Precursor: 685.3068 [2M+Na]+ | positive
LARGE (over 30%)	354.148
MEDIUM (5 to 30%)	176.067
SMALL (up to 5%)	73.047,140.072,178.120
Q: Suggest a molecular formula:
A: C19H22FNO3
Q: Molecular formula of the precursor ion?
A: C38H44F2N2NaO6+
Q: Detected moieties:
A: amide; benzene ring; furan; aryl fluoride
Q: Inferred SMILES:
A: CC(C)c1ccoc1C(=O)NC1(c2ccc(F)cc2)CCOCC1
Q: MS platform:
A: Bruker timsTOF Pro 2
Q: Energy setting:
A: 60 eV
Q: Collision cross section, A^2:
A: 247.8
